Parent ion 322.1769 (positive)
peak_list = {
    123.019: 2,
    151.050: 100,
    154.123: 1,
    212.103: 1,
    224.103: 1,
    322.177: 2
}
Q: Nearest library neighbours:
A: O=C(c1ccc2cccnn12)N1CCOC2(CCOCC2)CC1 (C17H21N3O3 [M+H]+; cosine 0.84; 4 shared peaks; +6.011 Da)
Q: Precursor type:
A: [M+H]+
Q: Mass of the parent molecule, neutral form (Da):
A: 321.1689
Q: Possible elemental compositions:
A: C9H23N9O2S (+0.3 ppm), C16H23N3O4 (+2.4 ppm), C14H25F2N3OS (+3.1 ppm), C15H28ClNO4 (-3.3 ppm); 11 CHNOPSFCl formulas within 5 ppm
Q: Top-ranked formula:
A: C16H23N3O4
Q: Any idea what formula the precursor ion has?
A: C16H24N3O4+
Q: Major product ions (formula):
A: 151.050 C7H7N2O2+
Q: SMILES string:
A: O=C(c1cnn2c1OCCC2)N1CCOC2(CCOCC2)CC1
Q: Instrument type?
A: Orbitrap ID-X
Q: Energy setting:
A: NCE 30%
